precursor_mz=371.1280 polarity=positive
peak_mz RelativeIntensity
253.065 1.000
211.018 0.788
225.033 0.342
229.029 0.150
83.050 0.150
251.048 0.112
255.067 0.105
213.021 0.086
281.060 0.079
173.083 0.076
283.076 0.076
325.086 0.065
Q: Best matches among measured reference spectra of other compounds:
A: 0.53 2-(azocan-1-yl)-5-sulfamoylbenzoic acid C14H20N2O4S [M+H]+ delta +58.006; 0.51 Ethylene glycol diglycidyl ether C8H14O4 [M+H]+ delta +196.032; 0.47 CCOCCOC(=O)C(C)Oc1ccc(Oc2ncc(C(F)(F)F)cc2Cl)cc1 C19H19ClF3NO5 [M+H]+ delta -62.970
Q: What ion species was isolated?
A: [M+H]+
Q: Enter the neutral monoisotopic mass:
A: 370.1199
Q: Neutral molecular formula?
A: C16H22N2O6S
Q: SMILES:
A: CCC1CN(c2ccc(S(N)(=O)=O)cc2C(=O)O)CC2(CCOC2)O1
Q: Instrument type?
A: Bruker timsTOF Pro 2
Q: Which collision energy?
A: 40 eV
Q: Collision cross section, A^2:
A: 188.8
